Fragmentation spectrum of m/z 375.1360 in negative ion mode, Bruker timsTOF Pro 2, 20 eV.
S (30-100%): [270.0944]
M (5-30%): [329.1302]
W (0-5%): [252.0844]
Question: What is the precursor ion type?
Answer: [M+HCOO]-
Question: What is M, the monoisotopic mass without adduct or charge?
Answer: 330.1380
Question: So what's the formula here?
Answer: C18H19FN2O3
Question: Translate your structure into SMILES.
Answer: NC(=O)CC1(O)CCCN(C(=O)c2ccc(F)c3ccccc23)C1
